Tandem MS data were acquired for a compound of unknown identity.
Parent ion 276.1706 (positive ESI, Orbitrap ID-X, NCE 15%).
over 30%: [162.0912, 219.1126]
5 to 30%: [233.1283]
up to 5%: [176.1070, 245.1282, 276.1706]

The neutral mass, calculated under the [M+H]+ assumption, is 276.1706 - 1.0073 = 275.1633 Da.
Against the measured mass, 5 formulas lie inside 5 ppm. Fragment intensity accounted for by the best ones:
C15H21N3O2 -0.2 ppm, 100%
C8H21N9S -2.7 ppm, 0%
C10H22ClN7 +2.9 ppm, 3%
Highest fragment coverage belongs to C15H21N3O2, which deviates by -0.2 ppm and has RDBE 7.
Fragment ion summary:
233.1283 C13H17N2O2+, loss of C2H5N
219.1126 C12H15N2O2+, loss of C3H7N
176.1070 C11H14NO+, loss of C4H8N2O
162.0912 C10H12NO+, loss of C5H10N2O
Substructure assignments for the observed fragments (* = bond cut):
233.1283 *CC1(C)c2cc(OC(=O)NC)ccc2N(C)C1*
219.1126 *C1N(C)c2ccc(OC(=O)NC)cc2C1(*)C
How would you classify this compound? Indoles and derivatives / Pyrroloindoles
Taxa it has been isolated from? Physostigma venenosum, Streptomyces griseofuscus, Streptomyces albospinus
These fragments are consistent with physostigmine, C15H21N3O2 (CNC(=O)Oc1ccc2c(c1)C1(C)CCN(C)C1N2C).
